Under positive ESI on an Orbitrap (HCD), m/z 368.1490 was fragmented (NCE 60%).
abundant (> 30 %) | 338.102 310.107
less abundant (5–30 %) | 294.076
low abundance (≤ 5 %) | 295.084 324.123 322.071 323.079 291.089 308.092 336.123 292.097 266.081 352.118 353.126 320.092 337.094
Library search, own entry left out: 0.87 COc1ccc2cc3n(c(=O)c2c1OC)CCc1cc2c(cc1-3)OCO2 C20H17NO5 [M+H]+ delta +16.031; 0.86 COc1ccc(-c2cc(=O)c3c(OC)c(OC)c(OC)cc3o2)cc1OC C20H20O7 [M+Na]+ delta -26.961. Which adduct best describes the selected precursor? [M+H]+. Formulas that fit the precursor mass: C21H21NO5 (-0.7 ppm), C12H23FN5O5P (-1.0 ppm), C11H23Cl2N9O (+4.0 ppm); 40 CHNOPSFCl formulas within 5 ppm. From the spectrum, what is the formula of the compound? C21H21NO5. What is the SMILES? C1Cc2cc(OC)c(OC)cc2-c2cc3ccc(OC)c(OC)c3c(=O)n21. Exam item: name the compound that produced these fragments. Oxypalmatine.
